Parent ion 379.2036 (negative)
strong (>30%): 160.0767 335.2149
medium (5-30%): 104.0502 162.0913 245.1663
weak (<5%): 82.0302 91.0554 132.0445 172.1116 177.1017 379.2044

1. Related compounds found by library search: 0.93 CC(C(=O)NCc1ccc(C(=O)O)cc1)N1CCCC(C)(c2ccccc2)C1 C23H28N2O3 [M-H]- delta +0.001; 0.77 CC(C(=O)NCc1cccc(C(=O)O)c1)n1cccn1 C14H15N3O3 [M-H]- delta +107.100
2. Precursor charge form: [M-H]-
3. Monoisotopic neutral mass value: 380.2100
4. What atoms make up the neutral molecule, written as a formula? C23H28N2O3
5. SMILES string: CC1CN(C(C)C(=O)NCc2ccc(C(=O)O)cc2)CCC1c1ccccc1
6. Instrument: Bruker timsTOF Pro 2
7. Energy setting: 40 eV
8. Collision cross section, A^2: 195.9
